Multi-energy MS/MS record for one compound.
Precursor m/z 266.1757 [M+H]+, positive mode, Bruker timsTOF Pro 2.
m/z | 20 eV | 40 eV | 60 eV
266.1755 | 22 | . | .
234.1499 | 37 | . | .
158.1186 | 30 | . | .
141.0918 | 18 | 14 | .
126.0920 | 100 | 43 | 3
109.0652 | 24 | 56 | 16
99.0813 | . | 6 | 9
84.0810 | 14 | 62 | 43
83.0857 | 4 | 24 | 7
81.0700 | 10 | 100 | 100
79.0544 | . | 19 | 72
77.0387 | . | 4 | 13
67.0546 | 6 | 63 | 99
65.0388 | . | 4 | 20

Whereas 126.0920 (C7H12NO+) is the most intense fragment under gentle conditions, 81.0700 (C6H9+) prevails under harsh ones.
Formula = C15H23NO3
Smiles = C1CC=CC1CC(=O)NC1(CC(=O)OC)CCCC1
